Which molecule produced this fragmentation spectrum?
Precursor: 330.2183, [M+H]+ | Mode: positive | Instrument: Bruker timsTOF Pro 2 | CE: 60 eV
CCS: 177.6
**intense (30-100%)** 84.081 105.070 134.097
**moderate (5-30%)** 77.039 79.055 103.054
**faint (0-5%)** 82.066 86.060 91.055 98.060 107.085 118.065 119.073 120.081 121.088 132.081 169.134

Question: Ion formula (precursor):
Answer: C19H28N3O2+
Question: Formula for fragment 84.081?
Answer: C5H10N+
Question: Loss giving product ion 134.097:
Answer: C10H16N2O2
Question: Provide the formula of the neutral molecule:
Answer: C19H27N3O2
Question: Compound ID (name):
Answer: 1-(1-{2-[(2,6-dimethylphenyl)amino]acetyl}piperidin-3-yl)pyrrolidin-2-one
Question: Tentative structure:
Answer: Cc1cccc(C)c1NCC(=O)N1CCCC(N2CCCC2=O)C1
